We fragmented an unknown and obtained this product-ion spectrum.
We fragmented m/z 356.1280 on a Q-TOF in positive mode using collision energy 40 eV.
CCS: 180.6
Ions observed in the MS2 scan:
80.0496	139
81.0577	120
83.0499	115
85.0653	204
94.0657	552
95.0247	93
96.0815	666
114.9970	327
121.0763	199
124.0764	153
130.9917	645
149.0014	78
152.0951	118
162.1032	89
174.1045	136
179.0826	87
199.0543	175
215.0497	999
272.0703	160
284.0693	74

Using [M+H]+, the arithmetic 356.1280 - 1.0073 gives 355.1207 Da for M.
Within 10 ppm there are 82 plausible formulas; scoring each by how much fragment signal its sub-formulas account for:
C15H21N3O5S +1.5 ppm, 99%
C10H22ClN7O3S +3.9 ppm, 97%
C12H19F2N3O7 +4.6 ppm, 95%
Rather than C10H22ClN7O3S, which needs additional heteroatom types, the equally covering C15H21N3O5S is selected (+1.5 ppm, RDBE 7).
Taking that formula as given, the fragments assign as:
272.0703 C10H14N3O4S+, loss of C5H8O
215.0497 C8H11N2O3S+, loss of C7H11NO2
199.0543 C8H11N2O2S+, loss of C7H11NO3
130.9917 C3H3N2O2S+, loss of C12H19NO3
121.0763 C7H9N2+, loss of C8H13NO5S
114.9970 C3H3N2OS+, loss of C12H19NO4
96.0815 C6H10N+, loss of C9H12N2O5S
94.0657 C6H8N+, loss of C9H14N2O5S
85.0653 C5H9O+, loss of C10H13N3O4S
Fragment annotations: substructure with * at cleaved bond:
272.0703 *n1cc(S(=O)(=O)N2CC3CC2(C(=O)O)C3C)cn1
215.0497 *S(=O)(=O)c1cnn(C2CCOCC2)c1
130.9917 *n1cc(S(*)(=O)=O)cn1
96.0815 *N1CC2CC1(*)C2C
Assigned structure CC1C2CN(S(=O)(=O)c3cnn(C4CCOCC4)c3)C1(C(=O)O)C2; molecular formula C15H21N3O5S.
